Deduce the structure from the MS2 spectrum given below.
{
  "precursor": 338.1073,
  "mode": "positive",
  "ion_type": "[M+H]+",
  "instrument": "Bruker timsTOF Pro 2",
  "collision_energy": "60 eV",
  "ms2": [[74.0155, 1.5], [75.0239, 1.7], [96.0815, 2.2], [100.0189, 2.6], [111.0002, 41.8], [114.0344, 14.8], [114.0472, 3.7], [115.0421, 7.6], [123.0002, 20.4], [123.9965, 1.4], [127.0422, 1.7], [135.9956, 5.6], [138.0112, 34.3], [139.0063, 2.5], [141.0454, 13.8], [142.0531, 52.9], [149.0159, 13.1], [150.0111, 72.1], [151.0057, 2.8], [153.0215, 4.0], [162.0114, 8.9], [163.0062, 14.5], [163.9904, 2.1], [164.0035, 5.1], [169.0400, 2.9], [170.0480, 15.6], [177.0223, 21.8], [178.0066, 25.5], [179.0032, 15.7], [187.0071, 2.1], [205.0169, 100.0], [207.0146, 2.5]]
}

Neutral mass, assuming [M+H]+: 338.1073 - 1.0073 = 337.1000 Da.
Formula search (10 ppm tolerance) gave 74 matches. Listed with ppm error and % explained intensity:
C17H15N5OS +0.9 ppm, 100%
C16H17ClFN3O2 +2.0 ppm, 100%
C14H16FN5O2S -2.5 ppm, 100%
C14H13F2N5O3 +4.1 ppm, 100%
Fragment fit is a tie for C16H17ClFN3O2 and C17H15N5OS. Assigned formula C16H17ClFN3O2 (+2.0 ppm, RDBE 9).
Annotated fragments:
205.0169 C10H6ClN2O+, loss of C6H12FNO
114.0344 C5H5FNO+, loss of C11H13ClN2O
111.0002 C6H4Cl+, loss of C10H14FN3O2
Matched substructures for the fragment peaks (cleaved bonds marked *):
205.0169 *C(=O)c1cnn(-c2ccc(Cl)cc2)c1
111.0002 *c1ccc(Cl)cc1
Pretty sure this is O=C(c1cnn(-c2ccc(Cl)cc2)c1)N1CCCC(F)(CO)C1 - formula checks out as C16H17ClFN3O2.
